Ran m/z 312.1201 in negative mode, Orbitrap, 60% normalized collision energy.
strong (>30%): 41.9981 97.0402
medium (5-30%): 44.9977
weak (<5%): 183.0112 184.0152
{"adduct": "[M+HCOO]-", "neutral_mass": "267.1219", "formula": "C12H17N3O4", "diagnostic_ions": "41.9981 = cyanate", "rdbe": "6", "smiles": "Cc1cc(NC(=O)NCC2CC3COCC3O2)on1"}
